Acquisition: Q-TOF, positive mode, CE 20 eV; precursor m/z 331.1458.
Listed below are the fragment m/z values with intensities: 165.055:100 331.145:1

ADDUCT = [M+H]+
FORMULA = C18H19FN2O3
SMILES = COc1cccc(C(=O)Nc2ccc(F)cc2NC2CC2)c1OC
